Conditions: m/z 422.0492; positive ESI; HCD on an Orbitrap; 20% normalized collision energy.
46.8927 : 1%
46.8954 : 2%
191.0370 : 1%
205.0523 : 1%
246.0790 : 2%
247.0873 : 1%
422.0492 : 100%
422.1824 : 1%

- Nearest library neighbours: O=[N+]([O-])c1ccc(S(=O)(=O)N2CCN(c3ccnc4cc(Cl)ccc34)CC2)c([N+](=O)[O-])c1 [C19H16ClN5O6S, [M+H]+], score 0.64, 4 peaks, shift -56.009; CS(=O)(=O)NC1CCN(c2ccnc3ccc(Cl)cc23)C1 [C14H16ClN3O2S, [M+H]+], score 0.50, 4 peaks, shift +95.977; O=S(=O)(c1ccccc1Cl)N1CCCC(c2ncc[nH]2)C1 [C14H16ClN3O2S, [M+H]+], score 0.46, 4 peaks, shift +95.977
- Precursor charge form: [M+H]+
- Neutral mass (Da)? 421.0419
- What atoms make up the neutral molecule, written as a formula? C19H17Cl2N3O2S
- Proposed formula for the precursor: C19H18Cl2N3O2S+
- Substructures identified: sulfonamide, benzene ring, pyridine, piperazine, aryl chloride
- Predicted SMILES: O=S(=O)(c1ccc(Cl)cc1)N1CCN(c2ccnc3cc(Cl)ccc23)CC1
